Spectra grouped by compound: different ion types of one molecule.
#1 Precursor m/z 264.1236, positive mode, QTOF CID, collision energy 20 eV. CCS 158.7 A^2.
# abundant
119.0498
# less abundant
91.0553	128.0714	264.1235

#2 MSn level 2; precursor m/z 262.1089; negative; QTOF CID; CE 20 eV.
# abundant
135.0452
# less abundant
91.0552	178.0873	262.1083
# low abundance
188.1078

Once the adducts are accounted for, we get 263.1163 from 264.1236 as [M+H]+; 263.1162 from 262.1089 as [M-H]-.
FORMULA: C14H17NO4
FRAGMENTS: from the [M-H]- precursor, 178.0873 C10H12NO2-, 91.0552 C7H7-
SMILES: Cc1cccc(C(=O)N2CCOC(CC(=O)O)C2)c1
